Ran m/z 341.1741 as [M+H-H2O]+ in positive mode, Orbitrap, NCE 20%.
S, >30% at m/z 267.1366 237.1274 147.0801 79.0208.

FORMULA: C21H26O5
FRAGMENTS: 267.1366 C18H19O2+; 237.1274 C17H17O+; 147.0801 C10H11O+
CLASS: Hydroxysteroids
GROUPS: ketone; alcohol; steroid-type tetracycle
SMILES: CC12C=CC(=O)C=C1CCC1C2C(=O)CC2(C)C1CCC2(O)C(=O)CO
NAME: prednisone
